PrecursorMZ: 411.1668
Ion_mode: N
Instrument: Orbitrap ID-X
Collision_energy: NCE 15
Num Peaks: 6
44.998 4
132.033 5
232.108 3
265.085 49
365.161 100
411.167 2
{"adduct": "[M+HCOO]-", "formula": "C20H22N4O3", "neutral_losses": "CH2O2 (formic acid from the adduct) to 365.161", "smiles": "O=C(NCc1ccccc1)Nc1ccc2onc(CN3CCOCC3)c2c1"}
